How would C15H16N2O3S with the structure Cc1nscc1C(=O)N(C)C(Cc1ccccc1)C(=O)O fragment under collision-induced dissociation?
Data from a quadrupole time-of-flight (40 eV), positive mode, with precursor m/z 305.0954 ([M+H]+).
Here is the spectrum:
BEGIN PEAKS
84.975 : 12,
98.006 : 3 [C4H4NS+],
105.071 : 2 [C8H9+],
119.074 : 10 [C8H9N+],
126.001 : 100 [C5H4NOS+],
134.097 : 32 [C9H12N+],
160.076 : 3 [C10H10NO+]
END PEAKS
Ion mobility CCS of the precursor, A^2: 165.2
